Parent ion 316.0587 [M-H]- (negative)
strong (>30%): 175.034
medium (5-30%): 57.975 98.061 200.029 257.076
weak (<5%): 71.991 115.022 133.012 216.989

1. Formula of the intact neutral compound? C15H15N3OS2
2. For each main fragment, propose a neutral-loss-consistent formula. 216.989 C10H5N2S2-, 200.029 C10H6N3S-, 175.034 C9H7N2S-
3. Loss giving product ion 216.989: C5H9NO
4. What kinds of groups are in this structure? amide, thiophene, thiazole
5. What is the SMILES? Cc1nc(-n2cccc2)sc1C(=O)NCCc1ccsc1
6. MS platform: Orbitrap ID-X
7. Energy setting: NCE 30
